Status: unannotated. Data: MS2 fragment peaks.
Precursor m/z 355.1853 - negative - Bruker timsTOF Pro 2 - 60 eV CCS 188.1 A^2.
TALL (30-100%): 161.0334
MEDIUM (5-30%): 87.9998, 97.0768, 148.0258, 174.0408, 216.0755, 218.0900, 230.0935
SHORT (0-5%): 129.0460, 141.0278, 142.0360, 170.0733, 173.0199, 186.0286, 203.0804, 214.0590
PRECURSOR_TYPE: [M-H]-
Elemental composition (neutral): C16H23F3N6
What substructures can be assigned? tertiary amine, piperidine, imidazole, trifluoromethyl
Proposed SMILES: CC(C)Cn1ncnc1CN1CCCC(c2ncc(C(F)(F)F)[nH]2)C1
Identify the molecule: 1-{[1-(2-methylpropyl)-1H-1,2,4-triazol-5-yl]methyl}-3-[5-(trifluoromethyl)-1H-imidazol-2-yl]piperidine
